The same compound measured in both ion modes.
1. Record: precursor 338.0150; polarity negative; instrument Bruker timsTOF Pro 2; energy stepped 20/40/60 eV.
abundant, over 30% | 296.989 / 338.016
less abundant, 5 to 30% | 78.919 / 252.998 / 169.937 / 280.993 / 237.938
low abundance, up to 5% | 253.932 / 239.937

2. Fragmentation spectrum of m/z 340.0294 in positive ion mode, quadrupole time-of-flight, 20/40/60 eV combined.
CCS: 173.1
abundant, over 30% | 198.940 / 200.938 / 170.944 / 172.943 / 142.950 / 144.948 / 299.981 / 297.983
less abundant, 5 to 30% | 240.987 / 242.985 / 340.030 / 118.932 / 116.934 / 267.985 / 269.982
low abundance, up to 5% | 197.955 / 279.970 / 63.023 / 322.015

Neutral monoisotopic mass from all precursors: 339.0223 from 338.0150 as [M-H]-, 339.0221 from 340.0294 as [M+H]+.
Q: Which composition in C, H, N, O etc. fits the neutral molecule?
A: C13H14BrN3O3
Q: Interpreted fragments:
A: from the [M+H]+ precursor, 297.983 C10H9BrN3O3+; 240.987 C10H10BrO2+; 198.940 C7H4BrO2+; 170.944 C6H4BrO+; 142.950 C5H4Br+
Q: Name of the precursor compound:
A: 3-bromo-N-(4-methyl-1,2,5-oxadiazol-3-yl)-5-(propan-2-yloxy)benzamide
Q: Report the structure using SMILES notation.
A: Cc1nonc1NC(=O)c1cc(Br)cc(OC(C)C)c1
